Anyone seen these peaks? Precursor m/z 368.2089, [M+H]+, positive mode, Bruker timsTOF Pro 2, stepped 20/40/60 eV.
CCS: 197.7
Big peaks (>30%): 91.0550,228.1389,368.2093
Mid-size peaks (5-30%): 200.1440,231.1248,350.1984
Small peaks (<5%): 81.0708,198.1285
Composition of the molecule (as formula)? C20H25N5O2. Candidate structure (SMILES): NC(=O)Cn1cc(NC(=O)C23CCCC2CN(Cc2ccccc2)C3)cn1.
